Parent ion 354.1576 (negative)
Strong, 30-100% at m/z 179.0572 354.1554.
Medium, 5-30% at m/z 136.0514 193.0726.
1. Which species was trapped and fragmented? [M-H]-
2. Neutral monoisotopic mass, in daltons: 355.1644
3. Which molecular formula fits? C18H21N5O3
4. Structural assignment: C(=O)(Cn1cnc2c1c(=O)n(C)c(=O)n2C)Nc1ccc(C(C)C)cc1
5. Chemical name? 7H-Purine-7-acetamide, 1,2,3,6-tetrahydro-1,3-dimethyl-N-[4-(1-methylethyl)phenyl]-2,6-dioxo-
6. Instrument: Orbitrap ID-X
7. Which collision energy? NCE 20
